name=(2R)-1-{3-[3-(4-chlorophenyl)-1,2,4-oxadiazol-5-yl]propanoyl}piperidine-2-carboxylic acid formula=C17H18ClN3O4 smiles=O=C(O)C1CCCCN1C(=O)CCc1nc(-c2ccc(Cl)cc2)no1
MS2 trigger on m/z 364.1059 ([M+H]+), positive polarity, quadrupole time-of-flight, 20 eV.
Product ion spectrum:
high, 30-100%: [207.033 [C10H8ClN2O+]	212.092	235.027 [C11H8ClN2O2+]	318.101 [C16H17ClN3O2+]	346.096 [C17H17ClN3O3+]	364.107 [C17H19ClN3O4+]]
mid, 5-30%: [84.081 [C5H10N+]	130.087 [C6H12NO2+]]
low, 0-5%: [144.139	164.027	166.087 [C9H12NO2+]]
CCS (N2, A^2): 185.4
